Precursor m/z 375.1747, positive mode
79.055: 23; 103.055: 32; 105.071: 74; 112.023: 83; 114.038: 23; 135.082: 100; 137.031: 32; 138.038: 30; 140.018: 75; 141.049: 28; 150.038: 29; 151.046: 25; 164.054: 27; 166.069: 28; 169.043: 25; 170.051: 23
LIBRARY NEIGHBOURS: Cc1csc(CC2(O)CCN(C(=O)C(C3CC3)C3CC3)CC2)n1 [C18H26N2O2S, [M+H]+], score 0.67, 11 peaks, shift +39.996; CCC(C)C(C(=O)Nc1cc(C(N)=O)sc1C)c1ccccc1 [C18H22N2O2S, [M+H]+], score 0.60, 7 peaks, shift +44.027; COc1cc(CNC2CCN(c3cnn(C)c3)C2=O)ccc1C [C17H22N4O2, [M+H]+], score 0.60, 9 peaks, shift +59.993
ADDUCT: [M+H]+
CANDIDATE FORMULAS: C13H32ClN4O2PS (+0.6 ppm), C12H28ClFN6O2S (+1.9 ppm), C20H26N2O3S (+2.7 ppm), C17H28Cl2N4O (+9.1 ppm), C10H21F3N8O4 (+9.7 ppm); 89 CHNOPSFCl formulas within 10 ppm
FORMULA: C20H26N2O3S
SMILES: COc1ccc(C(C)N(C)C(=O)c2sc(C3CCCOC3)nc2C)cc1
INSTRUMENT: Bruker timsTOF Pro 2
COLLISION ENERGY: 60 eV
CCS: 192.5
